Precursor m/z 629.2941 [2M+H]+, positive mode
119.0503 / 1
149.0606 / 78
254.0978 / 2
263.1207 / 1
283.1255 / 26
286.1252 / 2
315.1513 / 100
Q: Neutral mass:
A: 314.1431
Q: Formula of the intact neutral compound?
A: C18H19FN2O2
Q: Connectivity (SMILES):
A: COCc1ccccc1C(=O)Nc1ccc2c(c1F)CCNC2
Q: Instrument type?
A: Bruker timsTOF Pro 2
Q: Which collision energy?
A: 40 eV
Q: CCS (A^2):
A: 248.7
